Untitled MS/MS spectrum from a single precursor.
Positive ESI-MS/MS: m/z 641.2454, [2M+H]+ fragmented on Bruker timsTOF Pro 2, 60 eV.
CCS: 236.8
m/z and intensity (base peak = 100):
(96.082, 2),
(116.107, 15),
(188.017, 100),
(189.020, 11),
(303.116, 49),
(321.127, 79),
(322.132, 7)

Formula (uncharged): C16H20N2O3S. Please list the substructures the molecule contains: amide, alcohol, pyridine, thiophene. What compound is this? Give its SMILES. CN(CC(C)(CO)CO)C(=O)c1ccc(-c2cccnc2)s1.
